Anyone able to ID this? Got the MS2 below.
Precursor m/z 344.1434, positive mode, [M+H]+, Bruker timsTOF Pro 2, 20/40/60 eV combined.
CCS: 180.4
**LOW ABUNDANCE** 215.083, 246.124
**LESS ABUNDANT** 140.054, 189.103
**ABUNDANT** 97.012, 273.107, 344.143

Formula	C18H21N3O2S
Smiles	CN(CC(=O)Nc1cccc(N2CCCC2=O)c1)Cc1ccsc1
